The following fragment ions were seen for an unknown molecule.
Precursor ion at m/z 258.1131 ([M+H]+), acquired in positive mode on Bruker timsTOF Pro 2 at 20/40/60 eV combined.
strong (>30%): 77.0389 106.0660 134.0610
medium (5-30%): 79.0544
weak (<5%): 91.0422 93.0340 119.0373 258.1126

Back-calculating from [M+H]+, 258.1131 - 1.0073 yields a neutral mass of 257.1058 Da.
How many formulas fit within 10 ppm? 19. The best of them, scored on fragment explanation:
C8H15N7OS -0.2 ppm, 100%
C12H16FNO4 -2.0 ppm, 100%
C15H15NO3 +2.5 ppm, 100%
Tie-break: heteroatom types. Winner C15H15NO3 (+2.5 ppm, RDBE 9); runner-up C8H15N7OS needs more element kinds.
Assign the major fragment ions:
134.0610 C8H8NO+, loss of C7H8O2
119.0373 C7H5NO+, loss of C8H11O2
106.0660 C7H8N+, loss of C8H8O3
79.0544 C6H7+, loss of C9H9NO3
77.0389 C6H5+, loss of C9H11NO3; phenyl
Substructures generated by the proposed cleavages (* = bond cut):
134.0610 *C(=O)N(C)c1ccccc1
119.0373 *C(=O)N(*)c1ccccc1
106.0660 *N(C)c1ccccc1
79.0544 *c1ccccc1
Output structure COc1ccc(OC(=O)N(C)c2ccccc2)cc1, formula C15H15NO3.
